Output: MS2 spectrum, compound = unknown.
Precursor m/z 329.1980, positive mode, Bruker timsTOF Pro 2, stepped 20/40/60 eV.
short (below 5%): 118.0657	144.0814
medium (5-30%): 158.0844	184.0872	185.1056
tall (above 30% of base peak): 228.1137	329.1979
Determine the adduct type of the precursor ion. [M+H]+. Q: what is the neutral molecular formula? C18H24N4O2. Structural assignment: Cc1nccn1-c1ccc(C(C)NC(=O)N2CCCC2CO)cc1. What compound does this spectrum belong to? (2S)-2-(hydroxymethyl)-N-{1-[4-(2-methyl-1H-imidazol-1-yl)phenyl]ethyl}pyrrolidine-1-carboxamide.
